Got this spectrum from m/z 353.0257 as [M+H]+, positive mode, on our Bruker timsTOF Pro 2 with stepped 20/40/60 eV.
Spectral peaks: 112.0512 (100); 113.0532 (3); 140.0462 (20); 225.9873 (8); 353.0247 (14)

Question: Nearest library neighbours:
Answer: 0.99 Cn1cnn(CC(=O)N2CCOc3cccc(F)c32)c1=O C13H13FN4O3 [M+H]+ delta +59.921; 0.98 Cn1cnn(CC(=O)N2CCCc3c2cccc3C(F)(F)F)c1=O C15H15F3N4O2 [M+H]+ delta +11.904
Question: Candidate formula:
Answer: C13H13BrN4O3
Question: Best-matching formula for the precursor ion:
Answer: C13H14BrN4O3+
Question: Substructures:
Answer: amide, benzene ring, aryl bromide
Question: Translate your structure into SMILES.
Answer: Cn1cnn(CC(=O)N2CCOc3c(Br)cccc32)c1=O
Question: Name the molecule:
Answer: 1-[2-(8-bromo-3,4-dihydro-2H-1,4-benzoxazin-4-yl)-2-oxoethyl]-4-methyl-4,5-dihydro-1H-1,2,4-triazol-5-one
